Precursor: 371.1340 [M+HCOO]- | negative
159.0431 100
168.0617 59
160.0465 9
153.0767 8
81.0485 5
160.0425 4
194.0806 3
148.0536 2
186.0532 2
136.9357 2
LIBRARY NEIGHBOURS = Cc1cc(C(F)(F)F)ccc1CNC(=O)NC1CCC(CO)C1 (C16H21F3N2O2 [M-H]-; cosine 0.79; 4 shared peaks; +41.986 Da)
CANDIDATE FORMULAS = C15H17F3N4O (+1.1 ppm), C10H15FN10O2 (-1.7 ppm), C11H19N8O2P (-3.3 ppm), C9H22N6O5S (-4.4 ppm), C17H20F2O4 (+8.7 ppm); 50 CHNOPSFCl formulas within 10 ppm
FORMULA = C15H17F3N4O
FRAGMENTS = 168.0617 C9H8F2N-, 159.0431 C8H6F3-, 153.0767 C6H9N4O-
RDBE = 8
SMILES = Cc1cc(C(F)(F)F)ccc1CNC(=O)NCc1cnn(C)c1
INSTRUMENT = Bruker timsTOF Pro 2
COLLISION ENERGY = 40 eV
CCS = 256.1
